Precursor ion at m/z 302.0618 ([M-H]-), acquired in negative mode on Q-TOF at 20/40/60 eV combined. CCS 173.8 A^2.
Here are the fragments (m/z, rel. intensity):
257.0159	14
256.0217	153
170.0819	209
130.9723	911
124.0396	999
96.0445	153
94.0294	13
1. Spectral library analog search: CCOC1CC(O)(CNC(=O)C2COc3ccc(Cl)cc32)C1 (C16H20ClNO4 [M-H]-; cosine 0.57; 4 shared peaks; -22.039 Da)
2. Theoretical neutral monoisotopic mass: 303.0696
3. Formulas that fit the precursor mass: C13H18ClNO3S (-1.7 ppm), C9H17ClF2N3O2P (-8.0 ppm), C11H9N7O4 (-8.3 ppm); 56 CHNOPSFCl formulas within 10 ppm
4. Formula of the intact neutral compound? C13H18ClNO3S
5. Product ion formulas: 170.0819 C8H12NO3-; 130.9723 C5H4ClS-; 124.0396 C6H6NO2-
6. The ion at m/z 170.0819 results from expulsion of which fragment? C5H5ClS
7. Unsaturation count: 5
8. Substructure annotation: amide, alcohol, thiophene, aryl chloride
9. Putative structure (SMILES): CCOC1CC(O)(CNC(=O)c2scc(C)c2Cl)C1
10. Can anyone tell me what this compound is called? 3-chloro-N-[(3-ethoxy-1-hydroxycyclobutyl)methyl]-4-methylthiophene-2-carboxamide
